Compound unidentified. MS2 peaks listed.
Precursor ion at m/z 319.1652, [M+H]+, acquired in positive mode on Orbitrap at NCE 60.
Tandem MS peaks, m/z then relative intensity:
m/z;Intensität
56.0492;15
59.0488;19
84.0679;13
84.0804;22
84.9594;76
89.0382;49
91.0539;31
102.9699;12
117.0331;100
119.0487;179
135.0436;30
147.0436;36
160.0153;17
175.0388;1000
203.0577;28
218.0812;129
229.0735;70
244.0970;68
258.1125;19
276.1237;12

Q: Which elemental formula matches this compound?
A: C17H22N2O4
Q: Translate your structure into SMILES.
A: COc1cccc2cc(C(=O)N3CCN(CC(C)O)CC3)oc12
